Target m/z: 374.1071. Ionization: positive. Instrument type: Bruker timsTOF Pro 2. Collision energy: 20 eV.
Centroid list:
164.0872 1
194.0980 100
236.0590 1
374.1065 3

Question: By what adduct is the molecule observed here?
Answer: [M+H]+
Question: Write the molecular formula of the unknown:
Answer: C19H17ClFN3O2
Question: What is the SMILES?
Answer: c1(-c2cccc(Cl)c2)noc(CN2CCOC(c3cccc(F)c3)C2)n1
